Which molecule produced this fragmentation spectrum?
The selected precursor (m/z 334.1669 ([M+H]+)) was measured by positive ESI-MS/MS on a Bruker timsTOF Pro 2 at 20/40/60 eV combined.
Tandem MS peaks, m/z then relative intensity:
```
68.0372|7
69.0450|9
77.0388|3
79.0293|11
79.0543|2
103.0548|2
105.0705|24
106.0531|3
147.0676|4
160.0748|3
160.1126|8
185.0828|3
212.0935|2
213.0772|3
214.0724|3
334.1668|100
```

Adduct [M+H]+ -> M = 334.1669 - 1.0073 = 333.1596 Da
10 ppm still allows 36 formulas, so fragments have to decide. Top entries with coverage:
C16H20FN5O2 -1.4 ppm, 100%
C19H19N5O +2.0 ppm, 100%
C17H24N3O2P -3.0 ppm, 100%
C18H24ClN3O -3.5 ppm, 100%
C16H23N5OS -8.1 ppm, 100%
Parsimony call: C19H19N5O (+2.0 ppm, RDBE 13) beats C16H20FN5O2, which covers the fragments equally but needs more heteroatom kinds.
Candidate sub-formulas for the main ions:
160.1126 C11H14N+, loss of C8H6N4O
160.0748 C10H10NO+, loss of C9H10N4
147.0676 C7H7N4+, loss of C12H13NO
105.0705 C8H9+, loss of C11H11N5O
79.0293 C4H3N2+, loss of C15H17N3O
77.0388 C6H5+, loss of C13H15N5O; phenyl
69.0450 C3H5N2+, loss of C16H15N3O
68.0372 C3H4N2+, loss of C16H16N3O
Pretty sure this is c1(CN(C(=O)c2ccc(-n3ccnc3)nn2)C2CC2)cccc(C)c1 - formula checks out as C19H19N5O.
